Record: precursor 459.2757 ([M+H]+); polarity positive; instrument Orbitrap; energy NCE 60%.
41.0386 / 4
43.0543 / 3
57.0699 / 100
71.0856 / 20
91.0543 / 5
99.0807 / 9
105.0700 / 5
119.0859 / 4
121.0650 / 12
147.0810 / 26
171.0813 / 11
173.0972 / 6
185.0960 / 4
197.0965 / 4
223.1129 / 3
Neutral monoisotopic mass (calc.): 458.2668. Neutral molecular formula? C27H38O6. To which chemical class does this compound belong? Pregnane steroids. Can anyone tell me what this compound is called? prednisolone tebutate. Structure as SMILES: C12=CC(=O)C=CC1(C)C1C(O)CC3(C)C(CCC3(O)C(=O)COC(=O)CC(C)(C)C)C1CC2.
